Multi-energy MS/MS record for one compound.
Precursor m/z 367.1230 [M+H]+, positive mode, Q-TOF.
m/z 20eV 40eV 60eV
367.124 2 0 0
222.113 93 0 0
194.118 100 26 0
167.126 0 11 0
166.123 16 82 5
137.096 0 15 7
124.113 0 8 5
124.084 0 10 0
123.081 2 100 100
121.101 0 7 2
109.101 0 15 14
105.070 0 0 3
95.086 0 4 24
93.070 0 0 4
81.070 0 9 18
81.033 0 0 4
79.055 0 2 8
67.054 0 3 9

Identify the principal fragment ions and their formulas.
222.113 C12H16NO3+, 137.096 C9H13O+, 123.081 C8H11O+, 109.101 C8H13+, 95.086 C7H11+, 81.070 C6H9+
What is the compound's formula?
C18H20ClFN2O3
What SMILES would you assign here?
O=C(CN1C(=O)CC2(CCCCC2)CC1=O)Nc1ccc(F)c(Cl)c1
